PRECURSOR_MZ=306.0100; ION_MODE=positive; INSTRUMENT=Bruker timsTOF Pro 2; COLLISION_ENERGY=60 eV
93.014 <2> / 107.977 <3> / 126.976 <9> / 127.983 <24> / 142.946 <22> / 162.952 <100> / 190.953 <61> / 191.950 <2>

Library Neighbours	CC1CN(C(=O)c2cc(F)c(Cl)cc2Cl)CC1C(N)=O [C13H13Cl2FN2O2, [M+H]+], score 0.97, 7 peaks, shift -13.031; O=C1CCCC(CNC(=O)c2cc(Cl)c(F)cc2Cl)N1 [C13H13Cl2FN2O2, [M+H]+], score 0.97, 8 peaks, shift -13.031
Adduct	[M+H]+
Formula	C12H10Cl2FNO3
Precursor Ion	C12H11Cl2FNO3+
Fragments	162.952 C6H2Cl2F+, 127.983 C6H2ClF+, 126.976 C6HClF+
Groups	carboxylic acid, amide, benzene ring, pyrrolidine, aryl fluoride, aryl chloride
Smiles	O=C(O)C1CCCN1C(=O)c1cc(F)c(Cl)cc1Cl
